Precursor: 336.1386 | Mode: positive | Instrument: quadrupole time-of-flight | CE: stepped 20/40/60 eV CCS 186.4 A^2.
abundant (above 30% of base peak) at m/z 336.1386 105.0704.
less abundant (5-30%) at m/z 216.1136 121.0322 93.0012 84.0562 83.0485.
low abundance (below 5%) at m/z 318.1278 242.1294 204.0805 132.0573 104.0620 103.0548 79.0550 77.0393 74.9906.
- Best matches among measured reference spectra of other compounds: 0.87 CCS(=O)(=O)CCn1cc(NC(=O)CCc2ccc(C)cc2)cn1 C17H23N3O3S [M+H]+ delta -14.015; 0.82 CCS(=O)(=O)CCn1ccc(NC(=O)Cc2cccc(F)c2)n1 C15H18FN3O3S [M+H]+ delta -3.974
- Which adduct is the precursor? [M+H]+
- Molecular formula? C16H21N3O3S
- Annotated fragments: 216.1136 C12H14N3O+, 132.0573 C4H10N3S+, 121.0322 C4H9O2S+, 105.0704 C8H9+, 93.0012 C2H5O2S+, 84.0562 C3H6N3+, 74.9906 C2H3OS+
- Key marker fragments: 77.0393 = phenyl
- Structure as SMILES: CCS(=O)(=O)CCn1cc(NC(=O)Cc2ccccc2C)cn1
